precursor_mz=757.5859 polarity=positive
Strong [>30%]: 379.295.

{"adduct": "[2M+H]+", "neutral_mass": "378.2882", "formula": "C22H38N2O3", "fragments": "379.295 C22H39N2O3+", "instrument": "Bruker timsTOF Pro 2", "collision_energy": "20 eV", "ccs": "287.8"}
